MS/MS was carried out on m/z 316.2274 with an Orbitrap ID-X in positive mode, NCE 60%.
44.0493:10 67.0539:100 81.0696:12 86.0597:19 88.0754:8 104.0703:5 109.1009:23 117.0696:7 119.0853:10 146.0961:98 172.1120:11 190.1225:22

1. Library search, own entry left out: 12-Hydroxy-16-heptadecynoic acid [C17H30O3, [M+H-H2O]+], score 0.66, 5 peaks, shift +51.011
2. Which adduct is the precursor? [M+H]+
3. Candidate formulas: C20H29NO2 (+0.9 ppm), C13H29N7S (-1.2 ppm), C17H30FNO3 (-2.7 ppm), C15H30ClN5 (+3.6 ppm); 5 CHNOPSFCl formulas within 5 ppm
4. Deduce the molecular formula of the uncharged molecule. C20H29NO2
5. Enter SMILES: OC(COCC1CC2CCC1C2)CN1CCc2ccccc2C1
